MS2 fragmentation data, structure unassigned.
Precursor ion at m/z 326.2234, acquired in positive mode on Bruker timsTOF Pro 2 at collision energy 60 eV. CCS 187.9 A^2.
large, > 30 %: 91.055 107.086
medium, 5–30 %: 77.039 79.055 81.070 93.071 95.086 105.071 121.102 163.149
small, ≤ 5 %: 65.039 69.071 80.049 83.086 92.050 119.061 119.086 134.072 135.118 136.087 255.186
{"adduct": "[M+H]+", "neutral_mass": "325.2154", "formula": "C20H27N3O", "smiles": "C1C2CC3(C)CC1(C)CC(C(=O)N1CCc4ncncc4C1)(C2)C3", "name": "6-(3,5-dimethyladamantane-1-carbonyl)-5H,6H,7H,8H-pyrido[4,3-d]pyrimidine"}
